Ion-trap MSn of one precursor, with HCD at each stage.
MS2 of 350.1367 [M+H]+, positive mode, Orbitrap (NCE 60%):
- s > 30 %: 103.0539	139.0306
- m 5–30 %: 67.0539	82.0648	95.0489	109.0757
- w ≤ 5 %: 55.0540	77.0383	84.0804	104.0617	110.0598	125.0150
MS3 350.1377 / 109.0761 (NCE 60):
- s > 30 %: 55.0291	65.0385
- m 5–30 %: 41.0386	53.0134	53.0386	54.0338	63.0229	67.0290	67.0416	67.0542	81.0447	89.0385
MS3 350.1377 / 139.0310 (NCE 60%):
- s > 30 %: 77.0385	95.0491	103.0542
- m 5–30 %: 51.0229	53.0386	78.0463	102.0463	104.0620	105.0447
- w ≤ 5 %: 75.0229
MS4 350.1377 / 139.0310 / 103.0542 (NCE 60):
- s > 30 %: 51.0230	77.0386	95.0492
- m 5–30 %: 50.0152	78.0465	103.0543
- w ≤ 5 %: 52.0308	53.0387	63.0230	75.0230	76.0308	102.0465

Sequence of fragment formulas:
C16H21ClN5O2+, minus C8H13N5O2 gives C8H8Cl+, minus ClH gives C8H7+
Formula	C16H20ClN5O2
Smiles	COC(=O)C1CCN(c2nnnn2CCc2ccc(Cl)cc2)CC1
